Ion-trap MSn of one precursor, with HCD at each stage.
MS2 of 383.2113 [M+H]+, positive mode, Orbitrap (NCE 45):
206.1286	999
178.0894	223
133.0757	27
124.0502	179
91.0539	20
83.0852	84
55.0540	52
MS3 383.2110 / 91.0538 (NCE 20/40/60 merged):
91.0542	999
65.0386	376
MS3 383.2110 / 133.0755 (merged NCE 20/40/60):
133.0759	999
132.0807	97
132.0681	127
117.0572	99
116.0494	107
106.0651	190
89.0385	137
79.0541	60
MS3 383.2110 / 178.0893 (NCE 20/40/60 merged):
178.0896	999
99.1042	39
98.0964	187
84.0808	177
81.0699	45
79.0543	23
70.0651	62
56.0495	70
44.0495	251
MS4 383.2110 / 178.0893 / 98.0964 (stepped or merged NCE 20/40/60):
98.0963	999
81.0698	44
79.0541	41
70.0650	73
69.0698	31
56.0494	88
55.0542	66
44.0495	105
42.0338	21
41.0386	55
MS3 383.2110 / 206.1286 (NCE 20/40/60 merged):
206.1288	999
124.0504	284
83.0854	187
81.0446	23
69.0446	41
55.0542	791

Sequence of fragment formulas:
C18H31N4O3S+, minus C10H22N2O3S gives C8H9N2+
C18H31N4O3S+, minus C11H15N3O gives C7H16NO2S+, minus CH4O2S gives C6H12N+
C18H31N4O3S+, minus C7H15NO2S gives C11H16N3O+
Neutral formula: C18H30N4O3S. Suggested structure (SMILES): Cn1cc(NC(=O)N2CCCC(CS(C)(=O)=O)C2)c(C2CCCCC2)n1.
